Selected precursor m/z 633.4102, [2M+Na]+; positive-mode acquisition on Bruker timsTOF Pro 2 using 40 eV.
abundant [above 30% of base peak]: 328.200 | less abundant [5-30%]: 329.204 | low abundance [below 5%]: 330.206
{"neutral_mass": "305.2103", "formula": "C17H27N3O2", "fragments": "328.200 C17H27N3NaO2+"}
